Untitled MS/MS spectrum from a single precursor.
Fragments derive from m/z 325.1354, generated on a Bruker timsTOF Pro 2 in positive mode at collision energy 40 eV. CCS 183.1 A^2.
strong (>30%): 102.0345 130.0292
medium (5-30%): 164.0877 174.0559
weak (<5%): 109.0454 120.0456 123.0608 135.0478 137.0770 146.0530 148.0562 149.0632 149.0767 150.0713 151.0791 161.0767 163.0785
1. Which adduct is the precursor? [M+H]+
2. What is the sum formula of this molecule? C19H17FN2O2
3. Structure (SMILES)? Cc1cc(C2CN(C(=O)c3cccc(C#N)c3)CCO2)ccc1F
